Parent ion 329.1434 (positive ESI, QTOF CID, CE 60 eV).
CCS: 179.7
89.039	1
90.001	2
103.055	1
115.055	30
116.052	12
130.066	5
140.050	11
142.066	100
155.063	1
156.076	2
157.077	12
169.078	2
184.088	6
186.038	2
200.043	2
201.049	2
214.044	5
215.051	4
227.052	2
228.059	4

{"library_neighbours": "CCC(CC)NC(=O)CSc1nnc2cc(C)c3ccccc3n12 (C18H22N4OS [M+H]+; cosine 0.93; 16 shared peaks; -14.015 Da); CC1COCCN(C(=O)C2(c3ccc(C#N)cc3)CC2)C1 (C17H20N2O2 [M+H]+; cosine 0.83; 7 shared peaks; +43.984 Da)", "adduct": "[M+H]+", "candidate_formulas": "C17H20N4OS (+1.0 ppm), C13H25FO6S (+1.6 ppm), C16H22ClFN2O2 (+2.3 ppm), C14H18F6N2 (-3.9 ppm), C14H24N4OS2 (-9.2 ppm); 48 CHNOPSFCl formulas within 10 ppm", "formula": "C17H20N4OS", "precursor_ion": "C17H21N4OS+", "smiles": "C(=O)(CSc1nnc2cc(C)c3ccccc3n12)NC(C)CC"}
